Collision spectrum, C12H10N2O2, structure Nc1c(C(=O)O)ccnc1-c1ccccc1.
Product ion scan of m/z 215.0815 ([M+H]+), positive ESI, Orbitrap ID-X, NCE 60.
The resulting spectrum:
moz:169.076, intensity:100 | moz:115.054, intensity:92 | moz:168.068, intensity:82 | moz:142.065, intensity:60 | moz:93.044, intensity:51 | moz:145.064, intensity:47
moz:127.054, intensity:43 | moz:154.065, intensity:34 | moz:155.060, intensity:27 | moz:144.081, intensity:16 | moz:171.092, intensity:16 | moz:117.069, intensity:13
moz:66.033, intensity:12 | moz:143.073, intensity:8 | moz:170.060, intensity:8 | moz:146.060, intensity:7 | moz:197.071, intensity:7 | moz:140.049, intensity:7
moz:128.049, intensity:6 | moz:116.049, intensity:5
